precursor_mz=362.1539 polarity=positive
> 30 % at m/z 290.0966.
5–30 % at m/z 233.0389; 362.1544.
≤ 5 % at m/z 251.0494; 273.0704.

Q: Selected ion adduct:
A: [M+H]+
Q: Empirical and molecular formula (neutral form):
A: C18H23N3O3S
Q: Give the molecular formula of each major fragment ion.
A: 290.0966 C14H16N3O2S+, 233.0389 C11H9N2O2S+
Q: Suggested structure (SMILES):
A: COc1ccc(Nc2nc(C(=O)N3CC(C)OCC3(C)C)cs2)cc1
Q: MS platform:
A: Bruker timsTOF Pro 2
Q: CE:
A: 20 eV
Q: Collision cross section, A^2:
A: 192.2
